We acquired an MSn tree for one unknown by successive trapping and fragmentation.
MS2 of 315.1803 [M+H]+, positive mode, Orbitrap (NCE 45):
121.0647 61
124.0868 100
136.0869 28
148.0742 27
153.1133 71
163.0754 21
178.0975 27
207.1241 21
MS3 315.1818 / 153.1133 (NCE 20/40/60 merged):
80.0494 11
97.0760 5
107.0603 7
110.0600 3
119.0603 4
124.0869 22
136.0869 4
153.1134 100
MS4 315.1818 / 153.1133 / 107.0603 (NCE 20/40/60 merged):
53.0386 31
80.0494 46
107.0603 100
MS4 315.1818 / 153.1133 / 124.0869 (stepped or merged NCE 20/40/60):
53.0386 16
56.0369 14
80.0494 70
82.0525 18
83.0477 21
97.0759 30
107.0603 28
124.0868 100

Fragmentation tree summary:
C17H23N4O2+, minus C10H10O2 gives C7H13N4+, minus CH6N2 gives C6H7N2+
C17H23N4O2+, minus C10H10O2 gives C7H13N4+, minus CH3N gives C6H10N3+
State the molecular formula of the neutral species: C17H22N4O2. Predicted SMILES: Cc1cccc(OCCC(=O)Nc2cn[nH]c2C2CCNC2)c1.
